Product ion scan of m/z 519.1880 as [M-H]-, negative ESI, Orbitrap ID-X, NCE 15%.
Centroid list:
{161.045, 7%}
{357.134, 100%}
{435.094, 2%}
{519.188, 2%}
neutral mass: 520.1945
formula: C26H32O11
name: Epipinoresinol-4'-O-|A-D-glucoside
smiles: COc1cc(C2OCC3C(c4ccc(OC5OC(CO)C(O)C(O)C5O)c(OC)c4)OCC23)ccc1O
reported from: Cistanche tubulosa, Cistanche phelypaea, Balanophora japonica and others
